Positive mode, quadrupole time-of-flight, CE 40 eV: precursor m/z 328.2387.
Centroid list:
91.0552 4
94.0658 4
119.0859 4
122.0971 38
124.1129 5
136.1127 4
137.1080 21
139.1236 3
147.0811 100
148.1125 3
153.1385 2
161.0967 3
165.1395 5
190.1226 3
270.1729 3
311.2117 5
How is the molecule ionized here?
[M+H]+
Assigned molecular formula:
C20H29N3O
Suggested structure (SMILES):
NC1CC2(C1)C1CCCN1CCN2CCc1ccc2c(c1)CCO2
